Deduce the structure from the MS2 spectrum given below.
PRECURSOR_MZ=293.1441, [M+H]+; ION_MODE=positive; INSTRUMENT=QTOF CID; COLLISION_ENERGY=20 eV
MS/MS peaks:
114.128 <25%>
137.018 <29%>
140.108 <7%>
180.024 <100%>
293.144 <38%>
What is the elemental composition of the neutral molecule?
C14H20N4OS
Compound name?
N-({imidazo[2,1-b][1,3]thiazol-6-yl}methyl)azocane-1-carboxamide
Best-matching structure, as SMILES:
C1CCCCCN(C(=O)NCc2cn3ccsc3n2)C1
